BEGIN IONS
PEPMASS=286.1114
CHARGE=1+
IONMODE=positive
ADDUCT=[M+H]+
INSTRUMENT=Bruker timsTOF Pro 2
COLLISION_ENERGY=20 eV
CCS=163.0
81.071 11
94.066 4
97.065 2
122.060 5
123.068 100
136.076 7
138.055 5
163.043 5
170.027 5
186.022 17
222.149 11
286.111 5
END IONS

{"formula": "C13H19NO4S", "smiles": "COc1cccc(NS(=O)(=O)CC2CCCCO2)c1"}
